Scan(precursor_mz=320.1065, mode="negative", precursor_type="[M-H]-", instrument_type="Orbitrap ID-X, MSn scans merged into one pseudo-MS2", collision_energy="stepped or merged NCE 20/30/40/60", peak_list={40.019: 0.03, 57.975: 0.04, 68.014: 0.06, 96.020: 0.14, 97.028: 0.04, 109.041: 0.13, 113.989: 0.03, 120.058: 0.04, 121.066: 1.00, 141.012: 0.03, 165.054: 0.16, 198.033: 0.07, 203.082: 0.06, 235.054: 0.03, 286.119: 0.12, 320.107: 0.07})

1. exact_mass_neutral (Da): 321.1147
2. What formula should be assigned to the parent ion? C15H18N3O3S-
3. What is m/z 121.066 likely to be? C8H9O-
4. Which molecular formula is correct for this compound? C15H19N3O3S
5. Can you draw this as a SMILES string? Cc1cccc(C)c1OCC(=O)NNC(=S)NC(=O)C1CC1
6. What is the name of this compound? N-({2-[(2,6-dimethylphenoxy)acetyl]hydrazino}carbothioyl)cyclopropanecarboxamide
